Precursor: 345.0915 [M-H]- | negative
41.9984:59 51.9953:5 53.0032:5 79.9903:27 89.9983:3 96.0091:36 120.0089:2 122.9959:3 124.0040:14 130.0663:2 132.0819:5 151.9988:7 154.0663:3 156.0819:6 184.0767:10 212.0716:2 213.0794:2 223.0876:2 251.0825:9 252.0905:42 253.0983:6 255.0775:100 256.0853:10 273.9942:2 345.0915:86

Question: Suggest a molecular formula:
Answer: C17H18N2O4S
Question: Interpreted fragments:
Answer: 252.0905 C15H12N2O2-, 251.0825 C15H11N2O2-, 41.9984 CNO-
Question: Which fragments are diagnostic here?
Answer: 41.9984 = cyanate
Question: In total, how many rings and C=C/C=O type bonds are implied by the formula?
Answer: 10
Question: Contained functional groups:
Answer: amide; sulfone; benzene ring; pyridine
Question: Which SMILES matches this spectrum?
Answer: CCS(=O)(=O)c1c[nH]c(=O)c(C(=O)N2CCCc3ccccc32)c1
Question: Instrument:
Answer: Orbitrap ID-X, MSn scans merged into one pseudo-MS2
Question: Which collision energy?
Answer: stepped or merged NCE 20/40/45/60
